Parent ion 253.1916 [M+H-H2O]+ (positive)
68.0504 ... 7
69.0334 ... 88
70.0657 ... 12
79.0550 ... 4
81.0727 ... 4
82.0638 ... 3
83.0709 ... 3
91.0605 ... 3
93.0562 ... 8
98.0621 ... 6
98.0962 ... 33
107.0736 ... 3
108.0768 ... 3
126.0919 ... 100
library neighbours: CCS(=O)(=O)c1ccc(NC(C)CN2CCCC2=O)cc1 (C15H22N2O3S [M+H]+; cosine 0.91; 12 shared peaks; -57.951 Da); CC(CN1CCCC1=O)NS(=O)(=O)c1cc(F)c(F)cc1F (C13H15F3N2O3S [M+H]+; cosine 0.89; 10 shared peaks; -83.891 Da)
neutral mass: 270.1943
formula: C14H26N2O3
smiles: CCC(C(=O)NC(CO)CC(C)C)N1CCCC1=O
instrument: Bruker timsTOF Pro 2
collision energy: 60 eV
ccs: 158.6
